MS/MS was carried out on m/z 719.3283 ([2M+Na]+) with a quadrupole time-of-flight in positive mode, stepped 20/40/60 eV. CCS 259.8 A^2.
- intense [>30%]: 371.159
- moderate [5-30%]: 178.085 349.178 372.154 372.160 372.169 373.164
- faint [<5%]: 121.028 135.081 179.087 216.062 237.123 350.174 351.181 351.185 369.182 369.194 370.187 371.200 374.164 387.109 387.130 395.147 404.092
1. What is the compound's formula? C18H24N2O5
2. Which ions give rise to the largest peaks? 178.085 C8H13NNaO2+
3. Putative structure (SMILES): CC(=O)NCc1ccc(C(=O)N(CCC(=O)O)CC2CCCO2)cc1
